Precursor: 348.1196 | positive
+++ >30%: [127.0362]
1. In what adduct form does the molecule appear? [M+H]+
2. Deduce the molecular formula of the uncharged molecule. C14H19F2N3O3S
3. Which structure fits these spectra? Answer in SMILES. CN(C)S(=O)(=O)NC1CCCN(Cc2ccc(F)cc2F)C1=O
4. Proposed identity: 1-[(2,4-difluorophenyl)methyl]-3-[(dimethylsulfamoyl)amino]piperidin-2-one
5. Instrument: Bruker timsTOF Pro 2
6. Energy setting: 40 eV
7. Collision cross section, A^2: 247.7
